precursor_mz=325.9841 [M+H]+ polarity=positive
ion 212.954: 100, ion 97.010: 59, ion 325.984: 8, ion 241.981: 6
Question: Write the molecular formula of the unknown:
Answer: C13H12BrNO2S
Question: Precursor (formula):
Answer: C13H13BrNO2S+
Question: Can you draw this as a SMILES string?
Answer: COc1ccc(Br)c(C(=O)NCc2ccsc2)c1
Question: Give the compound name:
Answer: 2-bromo-5-methoxy-N-(thiophen-3-ylmethyl)benzamide
Question: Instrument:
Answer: Orbitrap ID-X
Question: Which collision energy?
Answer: 20% (normalized)
